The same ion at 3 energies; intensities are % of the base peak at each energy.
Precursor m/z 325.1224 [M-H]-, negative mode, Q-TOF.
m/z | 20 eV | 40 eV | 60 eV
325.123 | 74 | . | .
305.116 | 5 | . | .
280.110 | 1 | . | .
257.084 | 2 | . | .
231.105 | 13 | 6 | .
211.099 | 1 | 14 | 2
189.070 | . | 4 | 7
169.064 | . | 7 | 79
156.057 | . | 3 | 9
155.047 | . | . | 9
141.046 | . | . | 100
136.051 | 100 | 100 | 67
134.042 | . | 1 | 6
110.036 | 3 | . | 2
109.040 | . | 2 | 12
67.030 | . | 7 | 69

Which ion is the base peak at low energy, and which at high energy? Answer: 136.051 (C6H6N3O-) and 141.046 (C9H5N2-), respectively.
Determine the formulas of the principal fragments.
231.105 C12H12FN4-, 211.099 C12H11N4-, 141.046 C9H5N2-, 136.051 C6H6N3O-, 109.040 C5H5N2O-, 67.030 C3H3N2-
State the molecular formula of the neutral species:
C16H15FN6O
Propose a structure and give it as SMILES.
C1Cn2c(Cc3ccccc3F)nnc2CN1C(=O)c1cc[nH]n1
